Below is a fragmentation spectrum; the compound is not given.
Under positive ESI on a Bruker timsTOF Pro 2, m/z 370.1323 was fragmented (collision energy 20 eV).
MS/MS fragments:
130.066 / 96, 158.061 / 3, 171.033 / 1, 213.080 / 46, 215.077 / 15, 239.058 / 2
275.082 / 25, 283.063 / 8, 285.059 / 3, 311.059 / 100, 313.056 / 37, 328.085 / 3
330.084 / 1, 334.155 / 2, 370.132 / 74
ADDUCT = [M+H]+
FORMULA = C20H20ClN3O2
SMILES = CC(C)NC(=O)c1ccc(Cl)c(NC(=O)Cc2c[nH]c3ccccc23)c1
NAME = 4-chloro-3-[2-(1H-indol-3-yl)acetamido]-N-(propan-2-yl)benzamide
